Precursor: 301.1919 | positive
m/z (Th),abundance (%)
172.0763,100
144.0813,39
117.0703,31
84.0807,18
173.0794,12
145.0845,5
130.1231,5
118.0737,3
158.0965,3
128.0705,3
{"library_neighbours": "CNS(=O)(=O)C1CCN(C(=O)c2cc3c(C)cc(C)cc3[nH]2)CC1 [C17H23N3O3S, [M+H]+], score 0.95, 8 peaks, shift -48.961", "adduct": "[M+H]+", "neutral_mass": "300.1838", "formula": "C18H24N2O2", "rdbe": "8", "name": "2-(4-ethoxypiperidine-1-carbonyl)-4,6-dimethyl-1H-indole", "smiles": "Cc1cc(C)cc2[nH]c(C(=O)N3CCC(OCC)CC3)cc12", "instrument": "Bruker timsTOF Pro 2", "collision_energy": "40 eV", "ccs": "178.7"}
